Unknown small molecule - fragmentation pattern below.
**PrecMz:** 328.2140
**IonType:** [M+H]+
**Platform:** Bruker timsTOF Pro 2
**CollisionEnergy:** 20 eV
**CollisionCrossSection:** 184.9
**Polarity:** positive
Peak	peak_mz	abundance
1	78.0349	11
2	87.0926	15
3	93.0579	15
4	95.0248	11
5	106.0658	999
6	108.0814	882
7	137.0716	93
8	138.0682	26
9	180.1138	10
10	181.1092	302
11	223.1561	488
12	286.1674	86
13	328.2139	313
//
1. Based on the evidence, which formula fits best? C18H25N5O
2. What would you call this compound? 1-[1-(propan-2-yl)-1H-pyrazole-5-carbonyl]-4-[1-(pyridin-3-yl)ethyl]piperazine
3. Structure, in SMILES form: CC(c1cccnc1)N1CCN(C(=O)c2ccnn2C(C)C)CC1
